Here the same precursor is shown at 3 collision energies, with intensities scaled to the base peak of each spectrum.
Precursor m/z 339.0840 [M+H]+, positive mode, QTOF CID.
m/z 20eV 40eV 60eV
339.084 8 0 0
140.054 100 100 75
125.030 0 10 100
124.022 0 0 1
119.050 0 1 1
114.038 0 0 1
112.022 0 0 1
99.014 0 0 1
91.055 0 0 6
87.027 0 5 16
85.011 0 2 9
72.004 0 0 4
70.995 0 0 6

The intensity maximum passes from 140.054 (C7H10NS+) at low energy to 125.030 (C6H7NS+) at high energy.
Which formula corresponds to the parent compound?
C15H18N2O3S2
Assigned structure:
CCc1csc(C(C)NS(=O)(=O)c2cccc3c2OCC3)n1
Common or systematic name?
N-[1-(4-ethyl-1,3-thiazol-2-yl)ethyl]-2,3-dihydro-1-benzofuran-7-sulfonamide
